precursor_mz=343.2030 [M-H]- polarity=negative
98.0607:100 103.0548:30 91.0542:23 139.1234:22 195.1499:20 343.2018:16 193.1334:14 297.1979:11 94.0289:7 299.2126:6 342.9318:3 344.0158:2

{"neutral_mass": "344.2100", "formula": "C20H28N2O3", "fragments": "195.1499 C11H19N2O-; 139.1234 C8H15N2-; 103.0548 C8H7-; 98.0607 C5H8NO-; 91.0542 C7H7-", "smiles": "O=C(O)c1ccccc1CCN1CCC(CN2CCCCC2=O)CC1", "name": "2-(2-{4-[(2-oxopiperidin-1-yl)methyl]piperidin-1-yl}ethyl)benzoic acid", "instrument": "Bruker timsTOF Pro 2", "collision_energy": "40 eV", "ccs": "205.4"}
